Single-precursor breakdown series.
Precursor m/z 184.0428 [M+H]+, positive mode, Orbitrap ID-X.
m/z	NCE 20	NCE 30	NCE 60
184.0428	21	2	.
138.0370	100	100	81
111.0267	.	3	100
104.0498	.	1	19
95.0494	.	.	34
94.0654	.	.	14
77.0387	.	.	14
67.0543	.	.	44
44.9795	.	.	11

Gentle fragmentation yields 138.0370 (C7H8NS+) as the main ion, while stronger fragmentation makes 111.0267 (C6H7S+) the main ion.
Molecular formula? C8H9NO2S. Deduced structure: O=C(O)C1CCCc2scnc21.
